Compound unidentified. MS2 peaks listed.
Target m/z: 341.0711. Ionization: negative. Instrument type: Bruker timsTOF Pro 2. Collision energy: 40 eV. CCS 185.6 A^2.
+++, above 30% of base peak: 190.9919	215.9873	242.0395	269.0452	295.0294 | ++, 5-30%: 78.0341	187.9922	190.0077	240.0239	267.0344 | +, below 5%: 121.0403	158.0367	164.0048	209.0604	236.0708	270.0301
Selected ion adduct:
[M-H]-
Q: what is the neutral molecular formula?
C16H14N4O3S
Molecular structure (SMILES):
c1c(NC(=O)c2ccncc2)ccc2nc(NC(=O)OCC)sc12
